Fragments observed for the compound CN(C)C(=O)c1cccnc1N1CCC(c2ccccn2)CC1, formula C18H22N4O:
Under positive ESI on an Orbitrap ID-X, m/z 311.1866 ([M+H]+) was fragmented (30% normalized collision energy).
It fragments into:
132.0806	25
135.0551	9
144.0807	4
169.0760	5
187.0866	2
248.1184	34
266.1288	100
311.1869	5
